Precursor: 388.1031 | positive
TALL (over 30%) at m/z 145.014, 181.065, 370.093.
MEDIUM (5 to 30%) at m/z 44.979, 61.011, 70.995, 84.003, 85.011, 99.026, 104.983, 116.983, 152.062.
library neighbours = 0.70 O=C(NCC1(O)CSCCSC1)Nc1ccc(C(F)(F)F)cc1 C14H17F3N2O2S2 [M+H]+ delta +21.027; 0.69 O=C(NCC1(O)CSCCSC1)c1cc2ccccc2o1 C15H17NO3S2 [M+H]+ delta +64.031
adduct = [M+H]+
candidate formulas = C15H13F4N5O3 (+1.0 ppm), C21H14FN5S (+1.1 ppm), C20H21NO3S2 (-1.2 ppm), C18H15F2N5OS (-1.8 ppm), C20H13N5O4 (-2.4 ppm); 75 CHNOPSFCl formulas within 5 ppm
formula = C20H21NO3S2
fragments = 370.093 C20H20NO2S2+, 181.065 C13H9O+, 145.014 C6H9S2+
smiles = O=C(NCC1(O)CSCCSC1)C1c2ccccc2Oc2ccccc21
instrument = Orbitrap ID-X, MSn scans merged into one pseudo-MS2
collision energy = NCE 15/20/40/60 merged
